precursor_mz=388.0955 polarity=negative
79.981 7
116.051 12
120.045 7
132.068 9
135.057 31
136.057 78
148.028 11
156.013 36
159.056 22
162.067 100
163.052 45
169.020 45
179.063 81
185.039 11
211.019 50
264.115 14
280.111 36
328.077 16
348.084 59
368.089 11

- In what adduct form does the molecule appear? [M-H]-
- Which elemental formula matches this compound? C16H18F3N3O3S
- Write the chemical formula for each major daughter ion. 368.089 C16H16F2N3O3S-; 348.084 C16H15FN3O3S-; 328.077 C16H14N3O3S-; 185.039 C7H9N2O2S-; 156.013 C6H6NO2S-; 136.057 C8H7FN-; 135.057 C7H7N2O-; 116.051 C8H6N-
- Annotation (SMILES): Cc1cc(C(=O)NCc2ccc(S(N)(=O)=O)cc2)c(C)n1CC(F)(F)F
- Which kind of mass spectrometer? Bruker timsTOF Pro 2
- Energy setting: 40 eV
- Collision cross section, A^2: 178.2
